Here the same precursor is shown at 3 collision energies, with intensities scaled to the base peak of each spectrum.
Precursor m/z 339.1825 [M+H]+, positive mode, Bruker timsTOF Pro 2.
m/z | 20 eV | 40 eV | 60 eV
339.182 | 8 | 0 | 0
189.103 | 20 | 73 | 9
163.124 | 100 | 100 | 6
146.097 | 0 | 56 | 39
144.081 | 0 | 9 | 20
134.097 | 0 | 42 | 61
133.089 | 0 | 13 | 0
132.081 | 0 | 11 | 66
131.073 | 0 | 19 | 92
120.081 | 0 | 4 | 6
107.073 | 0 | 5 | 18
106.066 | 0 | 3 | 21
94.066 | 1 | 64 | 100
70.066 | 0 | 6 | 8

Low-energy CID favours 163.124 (C10H15N2+), whereas high-energy CID favours 94.066 (C6H8N+).
Fragments	189.103 C11H13N2O+; 163.124 C10H15N2+; 146.097 C10H12N+; 144.081 C10H10N+; 134.097 C9H12N+; 133.089 C9H11N+; 132.081 C9H10N+; 131.073 C9H9N+
Formula	C19H22N4O2
Smiles	Cc1cccc(C2CCCN2C(=O)NCc2ccc(C(N)=O)cc2)n1
